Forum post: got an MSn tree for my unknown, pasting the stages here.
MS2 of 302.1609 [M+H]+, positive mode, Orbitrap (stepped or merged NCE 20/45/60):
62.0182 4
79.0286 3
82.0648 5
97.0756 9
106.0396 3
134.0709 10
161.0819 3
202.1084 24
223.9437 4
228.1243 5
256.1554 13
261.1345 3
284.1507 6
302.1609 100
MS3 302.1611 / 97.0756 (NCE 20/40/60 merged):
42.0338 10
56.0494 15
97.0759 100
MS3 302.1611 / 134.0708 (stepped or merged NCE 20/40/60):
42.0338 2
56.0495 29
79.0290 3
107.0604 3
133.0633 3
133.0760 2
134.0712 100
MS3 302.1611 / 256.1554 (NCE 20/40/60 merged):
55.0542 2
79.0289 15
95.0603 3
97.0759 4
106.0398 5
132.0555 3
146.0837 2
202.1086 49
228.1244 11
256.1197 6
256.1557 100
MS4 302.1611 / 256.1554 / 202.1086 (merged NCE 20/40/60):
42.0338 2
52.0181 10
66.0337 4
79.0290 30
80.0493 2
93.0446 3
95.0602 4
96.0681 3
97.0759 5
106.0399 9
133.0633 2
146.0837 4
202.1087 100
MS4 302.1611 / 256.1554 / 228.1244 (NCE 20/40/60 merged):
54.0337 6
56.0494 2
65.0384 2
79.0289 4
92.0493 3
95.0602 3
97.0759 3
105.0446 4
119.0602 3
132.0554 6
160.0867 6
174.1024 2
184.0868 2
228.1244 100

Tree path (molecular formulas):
C15H20N5O2+, minus C10H11N3O2 gives C5H9N2+
C15H20N5O2+, minus C8H12N2O2 gives C7H8N3+
C15H20N5O2+, minus CH2O2 gives C14H18N5+, minus C4H6 gives C10H12N5+
C15H20N5O2+, minus CH2O2 gives C14H18N5+, minus C2H4 gives C12H14N5+
formula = C15H19N5O2
smiles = Cc1cc(C)n(-c2ccc(N3CCCC(C(=O)O)C3)nn2)n1
